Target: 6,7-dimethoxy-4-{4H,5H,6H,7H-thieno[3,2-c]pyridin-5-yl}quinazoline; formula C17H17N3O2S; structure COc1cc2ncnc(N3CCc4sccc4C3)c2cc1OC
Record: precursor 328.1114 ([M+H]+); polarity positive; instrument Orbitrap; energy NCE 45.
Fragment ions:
218.092  100 = C11H12N3O2+,
177.091  11,
121.028  5,
203.069  2 = C10H9N3O2+,
328.112  2 = C17H18N3O2S+
